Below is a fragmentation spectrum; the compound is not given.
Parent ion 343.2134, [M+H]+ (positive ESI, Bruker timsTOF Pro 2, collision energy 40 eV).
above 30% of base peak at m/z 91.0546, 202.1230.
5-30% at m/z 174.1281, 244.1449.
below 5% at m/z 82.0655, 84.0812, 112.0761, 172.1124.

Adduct [M+H]+ -> M = 343.2134 - 1.0073 = 342.2061 Da
Accurate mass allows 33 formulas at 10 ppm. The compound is C19H26N4O2 (+1.6 ppm, 9 rings plus double bonds).
Proposed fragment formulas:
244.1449 C14H18N3O+, loss of C5H9NO
174.1281 C12H16N+, loss of C7H11N3O2
172.1124 C12H14N+, loss of C7H13N3O2
91.0546 C7H7+, loss of C12H20N4O2; benzyl/tropylium
Fragments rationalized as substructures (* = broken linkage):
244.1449 *c1noc(C2CCN(Cc3ccccc3)CC2)n1
174.1281 *C1CCN(Cc2ccccc2)CC1
172.1124 *C1CCN(Cc2ccccc2)CC1
91.0546 *Cc1ccccc1
In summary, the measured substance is CC(=O)NC(C)(C)c1noc(C2CCN(Cc3ccccc3)CC2)n1, of composition C19H26N4O2.
